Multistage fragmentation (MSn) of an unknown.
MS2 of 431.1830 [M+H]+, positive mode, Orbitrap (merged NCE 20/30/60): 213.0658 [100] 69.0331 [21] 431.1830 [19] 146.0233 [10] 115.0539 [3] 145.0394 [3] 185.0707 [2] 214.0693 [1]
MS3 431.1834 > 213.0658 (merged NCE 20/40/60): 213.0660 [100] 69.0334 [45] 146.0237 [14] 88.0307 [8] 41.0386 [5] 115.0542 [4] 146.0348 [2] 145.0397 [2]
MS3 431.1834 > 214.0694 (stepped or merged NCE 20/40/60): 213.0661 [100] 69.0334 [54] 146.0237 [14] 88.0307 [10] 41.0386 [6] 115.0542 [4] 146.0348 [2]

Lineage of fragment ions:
C23H23N6O3+ -(C11H14N4O)-> C12H9N2O2+
1. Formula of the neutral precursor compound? C23H22N6O3
2. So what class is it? Oxadiazoles
3. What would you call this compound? 1-[4-(5-CYCLOPROPYL-1,2,4-OXADIAZOL-3-YL)BENZOYL]-4-{[1,3]OXAZOLO[4,5-B]PYRIDIN-2-YL}-1,4-DIAZEPANE
4. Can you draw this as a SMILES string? O=C(c1ccc(-c2noc(C3CC3)n2)cc1)N1CCCN(c2nc3ncccc3o2)CC1
